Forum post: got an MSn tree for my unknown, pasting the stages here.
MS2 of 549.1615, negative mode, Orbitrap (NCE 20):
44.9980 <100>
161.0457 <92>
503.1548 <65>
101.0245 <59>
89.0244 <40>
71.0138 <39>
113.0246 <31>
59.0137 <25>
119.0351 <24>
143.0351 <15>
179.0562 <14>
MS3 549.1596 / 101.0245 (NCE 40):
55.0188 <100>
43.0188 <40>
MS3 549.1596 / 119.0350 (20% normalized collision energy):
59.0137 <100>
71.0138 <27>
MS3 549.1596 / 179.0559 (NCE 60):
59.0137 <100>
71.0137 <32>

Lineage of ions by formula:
C26H29O13-, minus C22H24O10 gives C4H5O3-
C26H29O13-, minus C22H22O9 gives C4H7O4-
C26H29O13-, minus C20H18O7 gives C6H11O6-
adduct	[M+HCOO]-
formula	C25H28O11
class	Phenylpropanoids and polyketides / 2-arylbenzofuran flavonoids
smiles	COc1cc(C(O)CCOC2OC(CO)C(O)C(O)C2O)cc2cc(-c3ccc4c(c3)OCO4)oc12
reported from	Styrax obassis
